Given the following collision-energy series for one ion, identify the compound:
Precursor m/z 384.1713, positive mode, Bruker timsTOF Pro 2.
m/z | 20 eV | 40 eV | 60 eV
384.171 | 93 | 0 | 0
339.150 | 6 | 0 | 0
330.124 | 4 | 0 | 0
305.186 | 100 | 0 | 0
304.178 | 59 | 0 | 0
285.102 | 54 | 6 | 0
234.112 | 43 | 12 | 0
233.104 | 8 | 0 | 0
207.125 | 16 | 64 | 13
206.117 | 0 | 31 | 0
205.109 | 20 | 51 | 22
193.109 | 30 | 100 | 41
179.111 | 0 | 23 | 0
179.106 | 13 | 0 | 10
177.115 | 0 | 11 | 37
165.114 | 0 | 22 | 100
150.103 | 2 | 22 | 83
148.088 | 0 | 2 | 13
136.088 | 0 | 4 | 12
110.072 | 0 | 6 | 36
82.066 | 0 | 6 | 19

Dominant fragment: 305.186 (C15H23N5O2+) at low energy, 165.114 (C8H13N4+) at high energy.
Which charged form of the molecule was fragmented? [M+H]+. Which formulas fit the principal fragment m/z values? 305.186 C15H23N5O2+; 304.178 C15H22N5O2+; 285.102 C11H17N4O3S+; 207.125 C10H15N4O+; 205.109 C10H13N4O+; 193.109 C9H13N4O+; 177.115 C9H13N4+; 165.114 C8H13N4+. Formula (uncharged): C16H25N5O4S. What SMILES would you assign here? Cn1nccc1N1CCCC(N(CC(=O)NCC2CC2)S(C)(=O)=O)C1=O.
